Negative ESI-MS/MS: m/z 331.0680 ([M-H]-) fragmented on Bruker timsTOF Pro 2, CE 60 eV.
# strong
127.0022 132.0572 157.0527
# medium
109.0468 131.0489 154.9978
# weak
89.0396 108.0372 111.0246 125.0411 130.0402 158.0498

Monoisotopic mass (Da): 332.0743
Identify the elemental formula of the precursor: C15H12FN4O2S-
What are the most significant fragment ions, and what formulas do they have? 154.9978 C7H4FOS-; 127.0022 C6H4FS-; 109.0468 C7H6F-; 89.0396 C7H5-
Note: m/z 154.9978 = C7H4FOS-
Determine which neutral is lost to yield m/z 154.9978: C8H8N4O
What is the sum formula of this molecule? C15H13FN4O2S
Rings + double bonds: 11
functional_groups: aniline nitrogen; sulfonamide; benzene ring; pyridine; pyrazole; aryl fluoride
Any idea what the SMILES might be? Cc1cc(F)ccc1S(=O)(=O)Nc1cnccc1-n1cccn1
